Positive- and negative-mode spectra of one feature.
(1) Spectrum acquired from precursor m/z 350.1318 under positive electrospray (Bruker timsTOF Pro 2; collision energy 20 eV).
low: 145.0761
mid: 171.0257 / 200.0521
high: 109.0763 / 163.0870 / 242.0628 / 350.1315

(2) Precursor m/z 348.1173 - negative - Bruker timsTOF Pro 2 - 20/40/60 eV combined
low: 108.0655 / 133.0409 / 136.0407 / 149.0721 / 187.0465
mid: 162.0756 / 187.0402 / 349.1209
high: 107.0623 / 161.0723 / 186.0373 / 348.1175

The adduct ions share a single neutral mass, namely 349.1245 from 350.1318 as [M+H]+; 349.1246 from 348.1173 as [M-H]-.
Q: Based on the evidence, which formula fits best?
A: C17H17F2N3O3
Q: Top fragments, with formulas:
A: from the [M+H]+ precursor, 242.0628 C11H10F2NO3+, 200.0521 C9H8F2NO2+, 171.0257 C8H5F2O2+, 163.0870 C9H11N2O+, 109.0763 C6H9N2+
Q: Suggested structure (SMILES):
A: Cc1cccc(NC(=O)CCNC(=O)c2cccc(OC(F)F)c2)n1
Q: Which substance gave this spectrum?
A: 3-{[3-(difluoromethoxy)phenyl]formamido}-N-(6-methylpyridin-2-yl)propanamide
